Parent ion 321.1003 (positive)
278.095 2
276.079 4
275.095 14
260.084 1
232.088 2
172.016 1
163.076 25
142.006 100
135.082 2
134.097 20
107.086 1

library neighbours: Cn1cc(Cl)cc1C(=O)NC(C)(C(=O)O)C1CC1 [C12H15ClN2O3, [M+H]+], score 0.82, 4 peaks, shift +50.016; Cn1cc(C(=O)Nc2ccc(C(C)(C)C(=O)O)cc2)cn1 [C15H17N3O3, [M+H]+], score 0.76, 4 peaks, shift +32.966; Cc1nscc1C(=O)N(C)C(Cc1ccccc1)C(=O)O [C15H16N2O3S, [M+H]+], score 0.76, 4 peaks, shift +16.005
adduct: [M+H]+
candidate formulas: C16H17ClN2O3 (+0.8 ppm), C10H21FO8S (-3.4 ppm), C10H12N10OS (+4.4 ppm), C8H22Cl2N6OS (-7.1 ppm), C9H20O12 (-7.7 ppm); 76 CHNOPSFCl formulas within 10 ppm
formula: C16H17ClN2O3
precursor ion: C16H18ClN2O3+
smiles: Cc1cc(C)cc(C(NC(=O)c2cc(Cl)cn2C)C(=O)O)c1
instrument: Bruker timsTOF Pro 2
collision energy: 20 eV
ccs: 177.4
